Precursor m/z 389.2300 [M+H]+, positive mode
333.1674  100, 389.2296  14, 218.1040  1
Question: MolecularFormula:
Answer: C19H28N6O3
Question: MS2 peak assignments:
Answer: 333.1674 C15H21N6O3+
Question: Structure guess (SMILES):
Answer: C(C)c1c(C(=O)Nc2cnn(CC(=O)N3CCOCC3)c2)cnn1C(C)(C)C
Question: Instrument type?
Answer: Bruker timsTOF Pro 2
Question: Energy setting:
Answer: 20 eV
Question: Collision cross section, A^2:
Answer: 210.2
